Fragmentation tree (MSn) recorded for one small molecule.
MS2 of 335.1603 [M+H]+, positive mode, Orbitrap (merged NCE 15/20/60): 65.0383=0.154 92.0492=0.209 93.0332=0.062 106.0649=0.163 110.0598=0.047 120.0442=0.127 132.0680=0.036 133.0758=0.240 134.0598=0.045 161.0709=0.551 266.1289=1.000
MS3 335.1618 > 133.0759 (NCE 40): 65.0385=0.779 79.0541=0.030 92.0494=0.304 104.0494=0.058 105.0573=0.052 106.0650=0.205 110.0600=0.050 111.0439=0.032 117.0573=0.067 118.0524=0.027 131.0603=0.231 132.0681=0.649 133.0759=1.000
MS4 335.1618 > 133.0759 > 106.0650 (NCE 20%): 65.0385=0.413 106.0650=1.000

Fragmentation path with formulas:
C18H19N6O+ -(C10H10N4O)-> C8H9N2+ -(CHN)-> C7H8N+
Q: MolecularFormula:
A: C18H18N6O
Q: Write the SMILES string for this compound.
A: c1cc(Cn2cncn2)ccc1NC(=O)c1cnc(C)nc1C1CC1
